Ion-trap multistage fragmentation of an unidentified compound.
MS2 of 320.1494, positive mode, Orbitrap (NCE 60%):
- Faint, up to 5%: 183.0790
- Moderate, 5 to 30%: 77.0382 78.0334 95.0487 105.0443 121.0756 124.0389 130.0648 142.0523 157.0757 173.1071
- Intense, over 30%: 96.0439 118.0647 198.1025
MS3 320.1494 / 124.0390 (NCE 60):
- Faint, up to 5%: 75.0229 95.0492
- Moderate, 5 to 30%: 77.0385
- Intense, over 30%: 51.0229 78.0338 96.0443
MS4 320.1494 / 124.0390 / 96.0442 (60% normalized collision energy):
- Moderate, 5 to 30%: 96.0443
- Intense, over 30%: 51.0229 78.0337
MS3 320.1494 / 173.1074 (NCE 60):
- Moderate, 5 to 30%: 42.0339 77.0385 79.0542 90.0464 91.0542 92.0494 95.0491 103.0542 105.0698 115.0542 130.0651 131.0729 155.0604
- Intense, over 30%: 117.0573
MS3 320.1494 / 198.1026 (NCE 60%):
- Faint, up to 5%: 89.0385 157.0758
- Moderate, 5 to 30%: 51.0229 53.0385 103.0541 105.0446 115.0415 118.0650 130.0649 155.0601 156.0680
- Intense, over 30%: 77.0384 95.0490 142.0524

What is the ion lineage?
C18H18N5O+, minus C7H5N3O gives C11H13N2+
C18H18N5O+, minus C6H6N2O gives C12H12N3+
Adduct	[M+H]+
Formula	C18H17N5O
Smiles	Cc1nn(-c2ccccc2)c(C)c1C=NNC(=O)c1ccccn1
Name	N'-[(E)-(3,5-dimethyl-1-phenyl-1H-pyrazol-4-yl)methylidene]pyridine-2-carbohydrazide
